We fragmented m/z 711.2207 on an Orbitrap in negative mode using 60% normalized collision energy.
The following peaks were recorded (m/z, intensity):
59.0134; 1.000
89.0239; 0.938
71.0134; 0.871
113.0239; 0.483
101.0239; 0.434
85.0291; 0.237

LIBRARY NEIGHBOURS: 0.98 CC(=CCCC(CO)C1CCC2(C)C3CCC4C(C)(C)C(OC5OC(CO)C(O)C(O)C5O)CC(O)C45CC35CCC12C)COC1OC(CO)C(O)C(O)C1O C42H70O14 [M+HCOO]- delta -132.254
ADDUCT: [M+HCOO]-
FORMULA: C24H42O21
FRAGMENTS: 89.0239 C3H5O3-, 71.0134 C3H3O2-, 59.0134 C2H3O2-
CLASS: Organic oxygen compounds > Organooxygen compounds > Carbohydrates and carbohydrate conjugates
SMILES: OCC1OC(OC2(COC3(COC4(CO)OC(CO)C(O)C4O)OC(CO)C(O)C3O)OC(CO)C(O)C2O)C(O)C(O)C1O
NAME: Nystose
